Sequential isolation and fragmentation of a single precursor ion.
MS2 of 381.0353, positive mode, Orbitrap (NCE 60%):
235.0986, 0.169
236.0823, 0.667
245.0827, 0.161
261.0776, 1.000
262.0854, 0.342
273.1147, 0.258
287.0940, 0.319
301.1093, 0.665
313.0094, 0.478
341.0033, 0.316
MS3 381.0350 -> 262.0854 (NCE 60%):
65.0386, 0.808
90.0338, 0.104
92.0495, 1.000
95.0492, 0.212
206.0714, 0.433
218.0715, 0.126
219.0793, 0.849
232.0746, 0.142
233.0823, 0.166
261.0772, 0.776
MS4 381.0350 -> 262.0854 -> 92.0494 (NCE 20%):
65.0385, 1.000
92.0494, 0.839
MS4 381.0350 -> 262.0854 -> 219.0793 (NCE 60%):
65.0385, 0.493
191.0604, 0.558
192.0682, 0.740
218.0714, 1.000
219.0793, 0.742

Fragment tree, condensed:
C18H14BrN4O+ -(C3H4Br)-> C15H10N4O+ -(C9H4N3O)-> C6H6N+
C18H14BrN4O+ -(C3H4Br)-> C15H10N4O+ -(CHNO)-> C14H9N3+
Ion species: [M+H]+. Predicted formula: C18H13BrN4O. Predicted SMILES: N(c1cccc(Br)c1)c1ncnc2ccc(NC(=O)C#CC)cc12.
